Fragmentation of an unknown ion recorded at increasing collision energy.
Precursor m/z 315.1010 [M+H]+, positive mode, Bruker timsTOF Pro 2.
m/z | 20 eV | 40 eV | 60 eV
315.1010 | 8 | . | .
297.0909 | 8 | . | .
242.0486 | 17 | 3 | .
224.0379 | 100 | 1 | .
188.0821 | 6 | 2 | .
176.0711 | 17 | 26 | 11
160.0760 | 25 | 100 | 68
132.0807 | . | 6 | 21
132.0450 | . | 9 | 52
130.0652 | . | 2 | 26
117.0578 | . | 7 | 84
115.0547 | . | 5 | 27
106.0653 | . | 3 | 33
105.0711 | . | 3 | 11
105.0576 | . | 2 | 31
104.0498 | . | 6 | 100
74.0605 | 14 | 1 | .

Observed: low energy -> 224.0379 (C10H10NO3S+) base peak; high energy -> 104.0498 (C7H6N+) base peak.
{"formula": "C13H18N2O5S", "smiles": "O=C1CCCN1c1ccc(S(=O)(=O)NC(CO)CO)cc1"}
